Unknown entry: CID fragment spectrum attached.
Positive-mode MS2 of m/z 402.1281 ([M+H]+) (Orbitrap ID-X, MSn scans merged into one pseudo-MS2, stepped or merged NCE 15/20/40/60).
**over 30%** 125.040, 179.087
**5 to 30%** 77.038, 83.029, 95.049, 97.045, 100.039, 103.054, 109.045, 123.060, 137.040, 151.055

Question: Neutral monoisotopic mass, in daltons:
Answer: 401.1209
Question: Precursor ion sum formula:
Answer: C20H21FN3O3S+
Question: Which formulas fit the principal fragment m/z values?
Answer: 179.087 C11H12FO+, 125.040 C7H6FO+, 109.045 C7H6F+
Question: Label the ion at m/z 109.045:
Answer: C7H6F+
Question: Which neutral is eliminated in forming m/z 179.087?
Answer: C9H9N3O2S
Question: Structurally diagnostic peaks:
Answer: 109.045 = fluorobenzyl, 77.038 = phenyl
Question: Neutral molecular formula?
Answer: C20H20FN3O3S
Question: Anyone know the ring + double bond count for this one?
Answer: 12
Question: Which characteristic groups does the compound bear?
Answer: amide; benzene ring; thiophene; aryl fluoride
Question: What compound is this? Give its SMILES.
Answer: CC1(C)CC(NC(=O)CCc2nc(-c3cccs3)no2)c2ccc(F)cc2O1
